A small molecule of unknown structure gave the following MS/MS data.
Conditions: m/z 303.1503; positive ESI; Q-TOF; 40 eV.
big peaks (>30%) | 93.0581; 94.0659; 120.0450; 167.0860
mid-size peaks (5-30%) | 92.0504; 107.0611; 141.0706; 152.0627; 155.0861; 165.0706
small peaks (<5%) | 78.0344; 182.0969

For [M+H-2H2O]+ the neutral molecule weighs 303.1503 + 35.0139 = 338.1642.
Neutral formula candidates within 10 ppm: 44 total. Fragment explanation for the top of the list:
C17H23FN2O4 -0.1 ppm, 100%
C11H24FN6O3P +3.0 ppm, 100%
C20H22N2O3 +3.3 ppm, 100%
C10H20F2N8O3 +4.5 ppm, 100%
C17H26N2O3S -6.7 ppm, 100%
Candidate C20H22N2O3 preferred (+3.3 ppm, RDBE 11); candidates such as C17H23FN2O4 achieve the same coverage only with more heteroatom kinds.
Product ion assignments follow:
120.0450 C7H6NO+, loss of C13H13N
107.0611 C6H7N2+, loss of C14H12O
94.0659 C6H8N+, loss of C14H11NO
93.0581 C6H7N+, loss of C14H12NO
92.0504 C6H6N+, loss of C14H13NO
Fragment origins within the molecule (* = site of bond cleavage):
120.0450 *NC(=O)c1ccc(*)cc1
The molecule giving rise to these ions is CC(C)OCc1ccc(C(=O)Nc2ccc3c(c2)C(=O)NCC3)cc1 (C20H22N2O3).
